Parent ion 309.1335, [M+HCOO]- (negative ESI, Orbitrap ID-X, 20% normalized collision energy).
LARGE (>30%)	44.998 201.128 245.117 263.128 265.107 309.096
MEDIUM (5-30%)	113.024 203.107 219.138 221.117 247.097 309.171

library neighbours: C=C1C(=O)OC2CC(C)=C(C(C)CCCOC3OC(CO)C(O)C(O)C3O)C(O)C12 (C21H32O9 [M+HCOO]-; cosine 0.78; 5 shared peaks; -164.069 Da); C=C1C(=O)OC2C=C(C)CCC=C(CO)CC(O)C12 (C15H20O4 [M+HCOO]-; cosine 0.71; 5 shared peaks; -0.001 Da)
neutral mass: 264.1362
candidate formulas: C9H21N4O3P (+0.6 ppm), C8H17FN6O3 (+2.6 ppm), C15H20O4 (-3.3 ppm); 6 CHNOPSFCl formulas within 5 ppm
formula: C15H20O4
fragments: 263.128 C15H19O4-, 247.097 C14H15O4-, 245.117 C15H17O3-, 221.117 C13H17O3-, 219.138 C14H19O2-, 203.107 C13H15O2-, 201.128 C14H17O-, 44.998 CHO2-
neutral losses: CH2O2 (formic acid from the adduct) to 263.128
groups: lactone; alcohol
smiles: CC1=C2CC(C)(C)CC2C(O)C2=C(C1)C(=O)OC2O
name: Blennin B
reported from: Lactarius blennius
